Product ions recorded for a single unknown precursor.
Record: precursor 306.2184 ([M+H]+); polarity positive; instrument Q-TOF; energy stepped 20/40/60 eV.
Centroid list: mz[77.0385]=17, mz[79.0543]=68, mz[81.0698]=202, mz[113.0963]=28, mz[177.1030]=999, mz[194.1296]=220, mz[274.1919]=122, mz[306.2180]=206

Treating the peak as [M+H]+ leaves a neutral of 306.2184 - 1.0073 = 305.2111 Da.
9 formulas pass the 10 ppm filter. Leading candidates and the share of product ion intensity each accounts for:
C10H27N9S +0.4 ppm, 92%
C17H27N3O2 +2.6 ppm, 100%
C15H32NO3P -2.8 ppm, 95%
The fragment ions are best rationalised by C17H27N3O2 (delta +2.6 ppm, RDBE 6).
Going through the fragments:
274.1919 C16H24N3O+, loss of methanol (CH4O)
194.1296 C10H16N3O+, loss of C7H12O
177.1030 C10H13N2O+, loss of C7H15NO
81.0698 C6H9+, loss of C11H19N3O2
79.0543 C6H7+, loss of C11H21N3O2
Our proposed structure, COC1CCC(NC(=O)c2cc(C3CCCCC3)n[nH]2)CC1, matches the formula C17H27N3O2.
